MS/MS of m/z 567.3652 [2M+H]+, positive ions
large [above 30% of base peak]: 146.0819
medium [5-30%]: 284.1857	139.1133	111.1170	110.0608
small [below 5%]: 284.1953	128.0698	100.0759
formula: C15H25NO4
smiles: O=C(CC1CCCCCC1)N1CCC(O)(C(=O)O)CC1
instrument: Bruker timsTOF Pro 2
collision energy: 60 eV
ccs: 247.0
